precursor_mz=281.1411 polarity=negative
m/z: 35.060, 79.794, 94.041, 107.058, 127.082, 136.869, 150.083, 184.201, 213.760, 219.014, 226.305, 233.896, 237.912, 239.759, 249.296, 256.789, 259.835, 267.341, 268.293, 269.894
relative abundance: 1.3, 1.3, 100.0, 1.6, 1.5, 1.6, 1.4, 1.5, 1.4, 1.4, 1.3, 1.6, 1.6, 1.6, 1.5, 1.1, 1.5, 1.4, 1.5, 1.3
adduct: [M-H]-
candidate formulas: C8H20ClFN8 (+0.1 ppm), C16H18N4O (+1.1 ppm), C16H26S2 (+2.8 ppm), C13H24F2O2S (+6.6 ppm), C9H23N4O4P (+9.5 ppm); 19 CHNOPSFCl formulas within 10 ppm
formula: C16H18N4O
fragments: 94.041 C4H4N3-
rdbe: 10
smiles: CC1(C)CC1(NC(=O)Nc1ccnnc1)c1ccccc1
instrument: Bruker timsTOF Pro 2
collision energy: 20/40/60 eV combined
ccs: 180.3
